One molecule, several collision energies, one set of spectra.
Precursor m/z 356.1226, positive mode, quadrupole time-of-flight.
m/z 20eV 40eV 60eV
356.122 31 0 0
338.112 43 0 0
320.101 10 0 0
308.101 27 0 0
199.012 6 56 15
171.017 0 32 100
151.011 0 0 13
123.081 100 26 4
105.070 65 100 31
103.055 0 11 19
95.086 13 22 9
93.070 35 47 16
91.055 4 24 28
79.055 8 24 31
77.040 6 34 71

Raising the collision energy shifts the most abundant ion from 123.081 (C8H11O+) to 171.017 (C7H2F3N2+).
1. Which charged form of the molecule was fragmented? [M+H]+
2. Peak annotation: 338.112 C16H15F3N3O2+, 308.101 C15H13F3N3O+, 199.012 C8H2F3N2O+, 171.017 C7H2F3N2+, 123.081 C8H11O+, 105.070 C8H9+, 103.055 C8H7+, 95.086 C7H11+
3. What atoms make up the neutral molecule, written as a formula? C16H16F3N3O3
4. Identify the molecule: 5-cyano-N-[(1R,3R)-3-hydroxy-7-oxaspiro[3.5]nonan-1-yl]-6-(trifluoromethyl)pyridine-3-carboxamide
5. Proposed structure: N#Cc1cc(C(=O)NC2CC(O)C23CCOCC3)cnc1C(F)(F)F
